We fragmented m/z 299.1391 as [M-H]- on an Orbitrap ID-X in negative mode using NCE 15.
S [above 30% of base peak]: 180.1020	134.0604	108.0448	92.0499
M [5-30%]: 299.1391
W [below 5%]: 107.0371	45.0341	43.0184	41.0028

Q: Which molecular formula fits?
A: C17H20N2O3
Q: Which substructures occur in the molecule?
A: urea; benzene ring
Q: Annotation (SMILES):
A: CCOCCOc1ccccc1NC(=O)Nc1ccccc1
Q: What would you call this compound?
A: N-[2-(2-ethoxyethoxy)phenyl]-N'-phenylurea
